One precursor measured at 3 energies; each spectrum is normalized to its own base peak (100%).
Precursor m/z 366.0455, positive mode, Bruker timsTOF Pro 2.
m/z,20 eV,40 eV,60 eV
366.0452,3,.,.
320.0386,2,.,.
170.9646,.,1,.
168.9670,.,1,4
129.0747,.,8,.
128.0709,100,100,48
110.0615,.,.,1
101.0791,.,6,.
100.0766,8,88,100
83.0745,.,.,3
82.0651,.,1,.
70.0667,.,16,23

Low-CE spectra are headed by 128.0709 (C6H10NO2+); high-CE spectra are headed by 100.0766 (C5H10NO+).
Q: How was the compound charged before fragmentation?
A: [M+H]+
Q: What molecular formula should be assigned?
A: C15H16BrN3O3
Q: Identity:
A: 1-({3-[(3-bromophenyl)methyl]-1,2,4-oxadiazol-5-yl}methyl)pyrrolidine-2-carboxylic acid
Q: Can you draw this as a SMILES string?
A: O=C(O)C1CCCN1Cc1nc(Cc2cccc(Br)c2)no1
